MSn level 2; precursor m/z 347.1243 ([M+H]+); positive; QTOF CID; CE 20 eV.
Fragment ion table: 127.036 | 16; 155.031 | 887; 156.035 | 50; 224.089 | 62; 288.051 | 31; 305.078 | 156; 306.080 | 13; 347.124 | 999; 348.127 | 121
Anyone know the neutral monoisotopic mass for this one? 346.1163
Molecular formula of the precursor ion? C15H21F2N2O3S+
What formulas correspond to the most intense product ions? 305.078 C12H15F2N2O3S+; 288.051 C12H12F2NO3S+; 224.089 C12H12F2NO+; 155.031 C8H5F2O+
Can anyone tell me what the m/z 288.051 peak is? C12H12F2NO3S+
Can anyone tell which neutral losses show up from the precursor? C3H6 (propene) to 305.078
Give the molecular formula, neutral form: C15H20F2N2O3S
Determine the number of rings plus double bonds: 6
Which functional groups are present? amide, sulfonamide, benzene ring, pyrrolidine
Molecular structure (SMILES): c1(C(F)F)ccc(C(=O)N2CCC(S(=O)(=O)NC(C)C)C2)cc1
Give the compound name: 1-[4-(difluoromethyl)benzoyl]-N-(propan-2-yl)pyrrolidine-3-sulfonamide
